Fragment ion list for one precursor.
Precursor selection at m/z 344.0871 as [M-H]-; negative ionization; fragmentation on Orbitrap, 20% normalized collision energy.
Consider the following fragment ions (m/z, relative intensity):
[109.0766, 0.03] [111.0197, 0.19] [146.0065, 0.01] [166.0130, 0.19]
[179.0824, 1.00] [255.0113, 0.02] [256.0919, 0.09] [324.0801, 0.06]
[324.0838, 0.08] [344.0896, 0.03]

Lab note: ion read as [M-H]-, so M = 344.0871 + 1.0073 = 345.0944 Da.
Of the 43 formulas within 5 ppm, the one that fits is C17H16FN3O2S (-1.0 ppm, RDBE 11).
Going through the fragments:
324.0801 C17H14N3O2S-, loss of hydrogen fluoride (FH)
256.0919 C14H14N3S-, loss of C3HFO2
179.0824 C9H11N2O2-, loss of C8H4FNS
166.0130 C8H5FNS-, loss of C9H10N2O2
111.0197 C4H3N2O2-, loss of C13H12FNS
109.0766 C6H9N2-, loss of C11H6FNO2S
Our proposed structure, N#Cc1ccc(F)c(CSc2nc(O)cc(=O)n2C2CCCC2)c1, matches the formula C17H16FN3O2S.
